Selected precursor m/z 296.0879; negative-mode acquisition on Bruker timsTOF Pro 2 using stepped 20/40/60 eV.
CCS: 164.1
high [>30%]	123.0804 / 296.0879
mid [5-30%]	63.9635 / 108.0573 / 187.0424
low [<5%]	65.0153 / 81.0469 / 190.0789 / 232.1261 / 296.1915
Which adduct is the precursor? [M-H]-. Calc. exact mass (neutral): 297.0947. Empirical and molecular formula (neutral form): C13H16FN3O2S. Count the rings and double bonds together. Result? 7. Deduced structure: CC(C)n1nccc1NS(=O)(=O)Cc1cccc(F)c1.
